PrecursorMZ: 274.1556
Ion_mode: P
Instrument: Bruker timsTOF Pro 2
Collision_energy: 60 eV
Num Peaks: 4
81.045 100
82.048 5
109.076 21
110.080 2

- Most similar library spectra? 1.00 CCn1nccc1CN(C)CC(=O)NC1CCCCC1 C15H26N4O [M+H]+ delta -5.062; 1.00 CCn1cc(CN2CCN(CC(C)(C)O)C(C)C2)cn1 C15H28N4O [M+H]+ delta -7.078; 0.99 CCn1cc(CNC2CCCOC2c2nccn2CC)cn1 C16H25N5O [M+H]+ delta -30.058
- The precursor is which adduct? [M+H]+
- Composition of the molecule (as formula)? C15H19N3O2
- Putative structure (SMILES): c1ccc(C(=O)O)c(CN(C)Cc2cnn(CC)c2)c1
